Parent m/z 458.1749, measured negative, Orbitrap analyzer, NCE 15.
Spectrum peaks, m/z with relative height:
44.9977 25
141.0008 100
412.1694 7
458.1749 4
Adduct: [M+HCOO]-
Neutral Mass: 413.1773
Formula: C22H27N3O3S
Fragments: 412.1694 C22H26N3O3S-
Smiles: O=C(Nc1ccc2c(c1)CCCN2S(=O)(=O)c1ccccc1)NC1CCCCC1
